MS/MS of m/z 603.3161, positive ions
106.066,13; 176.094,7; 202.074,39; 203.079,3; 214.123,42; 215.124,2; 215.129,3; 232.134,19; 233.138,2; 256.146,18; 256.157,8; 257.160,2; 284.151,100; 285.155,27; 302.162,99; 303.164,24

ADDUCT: [2M+H]+
FORMULA: C15H19N5O2
FRAGMENTS: 302.162 C15H20N5O2+; 284.151 C15H18N5O+; 256.157 C14H18N5+; 232.134 C14H18NO2+; 214.123 C14H16NO+; 202.074 C9H8N5O+; 176.094 C8H10N5+; 106.066 C7H8N+
SMILES: O=C(Nc1ccc(Cc2nnn[nH]2)cc1)C1(O)CCCCC1
INSTRUMENT: Bruker timsTOF Pro 2
COLLISION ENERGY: 40 eV
CCS: 249.4
